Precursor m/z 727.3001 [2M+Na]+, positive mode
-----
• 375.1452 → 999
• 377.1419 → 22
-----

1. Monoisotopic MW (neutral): 352.1554
2. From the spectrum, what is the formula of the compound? C18H25ClN2O3
3. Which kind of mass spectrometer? Bruker timsTOF Pro 2
4. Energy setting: 60 eV
5. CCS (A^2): 262.3
